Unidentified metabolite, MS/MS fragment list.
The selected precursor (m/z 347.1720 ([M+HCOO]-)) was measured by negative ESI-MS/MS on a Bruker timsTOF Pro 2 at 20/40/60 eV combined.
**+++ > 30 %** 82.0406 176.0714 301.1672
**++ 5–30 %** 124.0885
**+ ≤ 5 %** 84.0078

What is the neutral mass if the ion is [M+HCOO]-? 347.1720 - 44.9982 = 302.1738 Da.
Candidate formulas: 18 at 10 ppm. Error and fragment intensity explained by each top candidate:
C16H22N4O2 -1.6 ppm, 100%
C9H22N10S -3.9 ppm, 100%
C12H18N10 +7.3 ppm, 100%
No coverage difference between C16H22N4O2 and C12H18N10 was observed; formula = C16H22N4O2 (-1.6 ppm, RDBE 8).
What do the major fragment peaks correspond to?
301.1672 C16H21N4O2-, loss of formic acid from the adduct (CH2O2)
176.0714 C10H10NO2-, loss of C7H13N3O2
124.0885 C6H10N3-, loss of C11H13NO4
84.0078 C3H2NO2-, loss of C14H21N3O2
82.0406 C3H4N3-, loss of C14H19NO4
Fragment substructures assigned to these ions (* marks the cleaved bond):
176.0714 *C(=O)NC(CO)Cc1ccccc1
124.0885 *Nc1ccnn1C(C)C
84.0078 *C(=O)NC(*)CO
82.0406 *Nc1ccnn1*
Answer: C16H22N4O2, CC(C)n1nccc1NC(=O)NC(CO)Cc1ccccc1
